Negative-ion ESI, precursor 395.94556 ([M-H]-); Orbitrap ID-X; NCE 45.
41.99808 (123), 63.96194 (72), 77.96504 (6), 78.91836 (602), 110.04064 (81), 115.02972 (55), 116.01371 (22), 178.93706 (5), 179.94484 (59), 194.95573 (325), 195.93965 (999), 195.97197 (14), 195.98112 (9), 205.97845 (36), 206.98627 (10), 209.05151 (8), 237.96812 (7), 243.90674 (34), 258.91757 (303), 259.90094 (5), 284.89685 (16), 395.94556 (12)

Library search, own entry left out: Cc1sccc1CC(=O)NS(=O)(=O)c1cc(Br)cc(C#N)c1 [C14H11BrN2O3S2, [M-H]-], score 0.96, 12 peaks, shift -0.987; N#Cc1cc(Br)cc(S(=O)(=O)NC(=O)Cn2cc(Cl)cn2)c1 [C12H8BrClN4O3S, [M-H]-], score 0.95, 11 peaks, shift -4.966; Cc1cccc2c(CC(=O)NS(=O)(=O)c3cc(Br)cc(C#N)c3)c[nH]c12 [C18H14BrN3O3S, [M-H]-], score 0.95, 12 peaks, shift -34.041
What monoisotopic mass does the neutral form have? 396.9532
Neutral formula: C14H9BrFN3O3S
Major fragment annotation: 258.91757 C7H4BrN2O2S-, 110.04064 C6H5FN-, 78.91836 Br-, 63.96194 O2S-, 41.99808 CNO-
Double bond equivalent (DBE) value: 11
Which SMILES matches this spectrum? N#Cc1cc(Br)cc(S(=O)(=O)NC(=O)Cc2ccc(F)cn2)c1
